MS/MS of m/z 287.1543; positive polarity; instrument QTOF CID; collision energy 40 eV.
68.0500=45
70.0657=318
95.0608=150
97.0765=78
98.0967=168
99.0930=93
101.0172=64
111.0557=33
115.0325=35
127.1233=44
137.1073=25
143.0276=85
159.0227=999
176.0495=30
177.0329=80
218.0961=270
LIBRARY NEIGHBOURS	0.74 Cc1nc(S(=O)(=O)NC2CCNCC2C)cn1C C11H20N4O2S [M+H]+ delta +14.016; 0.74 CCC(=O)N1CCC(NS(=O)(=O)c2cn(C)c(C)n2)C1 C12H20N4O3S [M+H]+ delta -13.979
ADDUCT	[M+H]+
CANDIDATE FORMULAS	C12H19F5N2 (+0.6 ppm), C12H22N4O2S (+2.4 ppm), C13H23N2O3P (+8.4 ppm); 18 CHNOPSFCl formulas within 10 ppm
FORMULA	C12H22N4O2S
DIAGNOSTIC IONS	70.0657 = pyrrolinium (proline/pyrrolidine immonium)
GROUPS	secondary amine, sulfonamide, pyrrolidine, imidazole
NAME	1,2-dimethyl-N-propyl-N-(pyrrolidin-3-yl)-1H-imidazole-4-sulfonamide
SMILES	c1(C)nc(S(=O)(=O)N(CCC)C2CCNC2)cn1C
